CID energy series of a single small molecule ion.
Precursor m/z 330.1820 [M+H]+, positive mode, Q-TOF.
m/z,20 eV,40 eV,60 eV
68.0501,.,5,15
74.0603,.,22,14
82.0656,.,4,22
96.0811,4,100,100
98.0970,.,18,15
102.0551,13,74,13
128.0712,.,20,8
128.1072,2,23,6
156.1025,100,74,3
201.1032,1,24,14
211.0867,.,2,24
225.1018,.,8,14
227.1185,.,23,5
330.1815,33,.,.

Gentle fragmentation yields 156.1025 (C8H14NO2+) as the main ion, while stronger fragmentation makes 96.0811 (C6H10N+) the main ion.
- Key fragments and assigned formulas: 227.1185 C14H15N2O+; 225.1018 C14H13N2O+; 211.0867 C13H11N2O+; 201.1032 C12H13N2O+; 156.1025 C8H14NO2+; 128.1072 C7H14NO+; 128.0712 C6H10NO2+; 102.0551 C4H8NO2+
- Neutral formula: C18H23N3O3
- Which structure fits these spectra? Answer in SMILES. COC(=O)CN1CCC(Nc2cc(-c3ncco3)ccc2C)CC1
